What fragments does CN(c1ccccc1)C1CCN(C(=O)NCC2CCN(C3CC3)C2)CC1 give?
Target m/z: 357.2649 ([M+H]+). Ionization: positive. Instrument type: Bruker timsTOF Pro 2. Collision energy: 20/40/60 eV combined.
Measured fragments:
strong (>30%): 167.1188
medium (5-30%): 122.0967 125.0714 191.1551 357.2659
weak (<5%): 82.0654 84.0809 124.1128 189.1030
Ion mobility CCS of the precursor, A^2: 192.9
